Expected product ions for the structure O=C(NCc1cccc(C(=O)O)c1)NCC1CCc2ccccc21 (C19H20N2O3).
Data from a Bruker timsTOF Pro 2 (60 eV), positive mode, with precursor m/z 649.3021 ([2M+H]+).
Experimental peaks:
big peaks (above 30% of base peak) at m/z 131.086 [C10H11+].
mid-size peaks (5-30%) at m/z 129.070 [C10H9+], 135.044 [C8H7O2+], 146.097 [C10H12N+], 160.040 [C9H6NO2+], 290.118 [C19H16NO2+], 307.144 [C19H19N2O2+].
